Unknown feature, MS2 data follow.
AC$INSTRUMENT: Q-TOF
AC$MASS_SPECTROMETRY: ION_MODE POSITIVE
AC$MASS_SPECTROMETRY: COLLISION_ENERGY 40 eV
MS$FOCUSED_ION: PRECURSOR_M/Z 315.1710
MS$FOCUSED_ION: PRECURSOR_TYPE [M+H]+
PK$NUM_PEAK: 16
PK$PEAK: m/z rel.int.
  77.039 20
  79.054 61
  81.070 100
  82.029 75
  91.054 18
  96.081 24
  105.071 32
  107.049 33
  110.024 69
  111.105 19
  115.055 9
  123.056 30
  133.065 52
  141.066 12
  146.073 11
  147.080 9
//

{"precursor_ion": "C18H23N2O3+", "formula": "C18H22N2O3", "rdbe": "9", "smiles": "o1nc(C)cc1C(=O)N(C)C1CC(Oc2ccccc2)C1(C)C"}
